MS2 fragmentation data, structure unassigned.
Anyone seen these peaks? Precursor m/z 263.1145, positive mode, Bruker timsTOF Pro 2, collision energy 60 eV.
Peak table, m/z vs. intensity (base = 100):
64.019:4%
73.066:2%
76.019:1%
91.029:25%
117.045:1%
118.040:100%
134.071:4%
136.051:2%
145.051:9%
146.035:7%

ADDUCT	[M+H]+
FORMULA	C12H14N4O3
SMILES	COC(=O)C(C)(C)NC(=O)c1ccnc2[nH]cnc12
